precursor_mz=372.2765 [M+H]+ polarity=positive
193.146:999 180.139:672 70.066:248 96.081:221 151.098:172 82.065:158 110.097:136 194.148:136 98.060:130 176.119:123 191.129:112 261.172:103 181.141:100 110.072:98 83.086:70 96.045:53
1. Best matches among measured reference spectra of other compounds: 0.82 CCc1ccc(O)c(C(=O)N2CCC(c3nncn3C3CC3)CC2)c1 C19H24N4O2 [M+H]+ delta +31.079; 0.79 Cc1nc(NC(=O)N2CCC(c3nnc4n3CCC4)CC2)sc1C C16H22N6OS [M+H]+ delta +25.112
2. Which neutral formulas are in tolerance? C13H35ClFN9 (+1.1 ppm), C21H33N5O (+1.9 ppm), C18H37N5OS (-7.2 ppm), C21H38FNOS (+9.2 ppm); 12 CHNOPSFCl formulas within 10 ppm
3. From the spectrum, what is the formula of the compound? C21H33N5O
4. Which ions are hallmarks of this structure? 70.066 = pyrrolinium (proline/pyrrolidine immonium)
5. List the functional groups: amide; tertiary amine; piperidine; pyrrolidine
6. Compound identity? 1-(1-cyclohexylpyrrolidine-3-carbonyl)-4-(4-cyclopropyl-4H-1,2,4-triazol-3-yl)piperidine
7. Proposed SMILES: O=C(C1CCN(C2CCCCC2)C1)N1CCC(c2nncn2C2CC2)CC1
8. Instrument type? Bruker timsTOF Pro 2
9. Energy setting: 60 eV
10. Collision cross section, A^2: 189.5
